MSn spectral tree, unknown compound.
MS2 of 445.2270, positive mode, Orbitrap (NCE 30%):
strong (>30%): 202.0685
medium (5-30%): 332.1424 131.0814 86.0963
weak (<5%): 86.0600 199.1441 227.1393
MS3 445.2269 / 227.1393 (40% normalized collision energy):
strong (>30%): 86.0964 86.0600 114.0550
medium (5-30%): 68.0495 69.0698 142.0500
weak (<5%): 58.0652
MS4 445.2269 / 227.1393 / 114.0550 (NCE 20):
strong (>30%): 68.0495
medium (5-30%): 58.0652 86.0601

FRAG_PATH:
C23H33N4O3S+, minus C12H14N2S gives C11H19N2O3+, minus C6H11NO gives C5H8NO2+
The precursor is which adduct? [M+H]+
Predicted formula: C23H32N4O3S
Structure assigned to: E3 ligase Ligand 1A
Which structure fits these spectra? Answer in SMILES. Cc1ncsc1-c1ccc(C(C)NC(=O)C2CC(O)CN2C(=O)C(N)C(C)(C)C)cc1
